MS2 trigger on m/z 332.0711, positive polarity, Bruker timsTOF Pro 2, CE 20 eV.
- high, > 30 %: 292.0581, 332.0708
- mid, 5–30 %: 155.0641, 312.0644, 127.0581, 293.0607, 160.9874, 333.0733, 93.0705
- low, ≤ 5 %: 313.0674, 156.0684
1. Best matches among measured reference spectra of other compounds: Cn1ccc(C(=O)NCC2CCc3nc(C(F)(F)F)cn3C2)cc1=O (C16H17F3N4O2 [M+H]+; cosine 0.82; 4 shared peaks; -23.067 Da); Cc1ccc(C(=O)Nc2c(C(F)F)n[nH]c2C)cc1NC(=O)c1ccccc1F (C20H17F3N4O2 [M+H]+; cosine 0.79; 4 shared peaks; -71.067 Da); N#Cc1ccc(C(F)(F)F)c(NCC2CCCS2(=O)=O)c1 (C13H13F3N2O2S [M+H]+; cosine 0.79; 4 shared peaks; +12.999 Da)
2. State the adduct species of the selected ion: [M+H]+
3. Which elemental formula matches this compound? C13H15F2N3OS2
4. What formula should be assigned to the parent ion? C13H16F2N3OS2+
5. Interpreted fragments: 312.0644 C13H15FN3OS2+, 292.0581 C13H14N3OS2+, 160.9874 C6H3F2OS+, 155.0641 C7H11N2S+
6. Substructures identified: amide, thiophene
7. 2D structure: CC(C)(C)c1nnc(CNC(=O)c2ccsc2C(F)F)s1
